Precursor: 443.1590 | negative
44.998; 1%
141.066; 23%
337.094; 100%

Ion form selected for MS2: [M+HCOO]-. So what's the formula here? C19H27ClN2O5. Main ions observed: 337.094 C16H18ClN2O4-, 141.066 C6H9N2O2-. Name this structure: (S,S)-Valifenalate. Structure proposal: COC(=O)CC(NC(=O)C(NC(=O)OC(C)C)C(C)C)c1ccc(Cl)cc1. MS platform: Orbitrap ID-X. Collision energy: 15% (normalized).
